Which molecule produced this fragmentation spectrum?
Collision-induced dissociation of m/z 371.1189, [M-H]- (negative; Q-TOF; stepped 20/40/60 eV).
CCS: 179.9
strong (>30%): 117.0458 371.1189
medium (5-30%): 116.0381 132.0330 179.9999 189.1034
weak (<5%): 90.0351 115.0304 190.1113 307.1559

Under [M-H]-, neutral M equals 371.1189 + 1.0073 = 372.1262 Da.
Within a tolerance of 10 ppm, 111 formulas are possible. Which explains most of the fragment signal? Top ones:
C18H17F5N2O +0.2 ppm, 97%
C11H20N10OS2 -0.3 ppm, 97%
C18H20N4O3S +1.5 ppm, 100%
Note: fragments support C18H20N4O3S best. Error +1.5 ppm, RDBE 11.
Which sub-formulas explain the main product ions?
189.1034 C11H13N2O-, loss of C7H6N2O2S
179.9999 C7H4N2O2S-, loss of C11H15N2O
132.0330 C7H4N2O-, loss of C11H15N2O2S
117.0458 C7H5N2-, loss of C11H14N2O3S
116.0381 C7H4N2-, loss of C11H15N2O3S
These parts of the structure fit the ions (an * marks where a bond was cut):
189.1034 *Nc1ccc(C(=O)NC(C)(C)C)cc1
179.9999 *S(=O)(=O)c1c[nH]c2ncccc12
132.0330 *NC(=O)c1ccc(N*)cc1
117.0458 *c1c[nH]c2ncccc12
Correct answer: c1ccnc2[nH]cc(S(=O)(=O)Nc3ccc(C(=O)NC(C)(C)C)cc3)c12 with formula C18H20N4O3S
